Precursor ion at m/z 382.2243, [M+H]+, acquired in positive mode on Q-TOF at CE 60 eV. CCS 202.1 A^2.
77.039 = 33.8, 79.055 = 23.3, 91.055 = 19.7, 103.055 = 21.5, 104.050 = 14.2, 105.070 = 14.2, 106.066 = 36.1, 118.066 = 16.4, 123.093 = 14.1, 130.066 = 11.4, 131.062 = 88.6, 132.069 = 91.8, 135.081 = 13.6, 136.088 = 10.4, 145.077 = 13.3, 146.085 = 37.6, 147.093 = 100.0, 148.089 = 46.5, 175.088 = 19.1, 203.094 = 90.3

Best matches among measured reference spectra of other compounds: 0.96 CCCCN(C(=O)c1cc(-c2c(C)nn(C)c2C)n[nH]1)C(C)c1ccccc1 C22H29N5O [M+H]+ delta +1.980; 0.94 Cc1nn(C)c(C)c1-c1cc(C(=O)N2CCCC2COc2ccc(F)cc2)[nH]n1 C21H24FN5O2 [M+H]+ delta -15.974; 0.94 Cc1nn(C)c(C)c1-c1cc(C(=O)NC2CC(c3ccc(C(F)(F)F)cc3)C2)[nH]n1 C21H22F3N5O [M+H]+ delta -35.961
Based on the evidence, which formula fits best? C21H27N5O2
Give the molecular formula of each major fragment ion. 203.094 C10H11N4O+, 148.089 C8H10N3+, 103.055 C8H7+, 79.055 C6H7+, 77.039 C6H5+
Structure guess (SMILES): CCN(C(=O)c1cc(-c2c(C)nn(C)c2C)n[nH]1)C(C)c1cccc(OC)c1
